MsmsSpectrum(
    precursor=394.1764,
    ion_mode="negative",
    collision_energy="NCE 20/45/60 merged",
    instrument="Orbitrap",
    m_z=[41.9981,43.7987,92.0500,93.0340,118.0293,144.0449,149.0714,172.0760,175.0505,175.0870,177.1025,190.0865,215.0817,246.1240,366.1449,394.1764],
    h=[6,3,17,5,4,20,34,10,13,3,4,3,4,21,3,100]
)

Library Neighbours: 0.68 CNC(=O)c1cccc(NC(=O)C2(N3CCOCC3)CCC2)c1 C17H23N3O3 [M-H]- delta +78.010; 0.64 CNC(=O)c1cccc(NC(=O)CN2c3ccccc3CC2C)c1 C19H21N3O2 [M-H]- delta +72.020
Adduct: [M-H]-
Formula: C22H25N3O4
Smiles: N(C(=O)C1CCCN1C(=O)c1ccccc1OCC)c1cccc(C(=O)NC)c1
